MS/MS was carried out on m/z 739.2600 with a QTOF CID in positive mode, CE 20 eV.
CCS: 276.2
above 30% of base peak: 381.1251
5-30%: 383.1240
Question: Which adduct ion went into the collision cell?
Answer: [2M+Na]+
Question: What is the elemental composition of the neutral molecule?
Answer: C19H22N2O3S
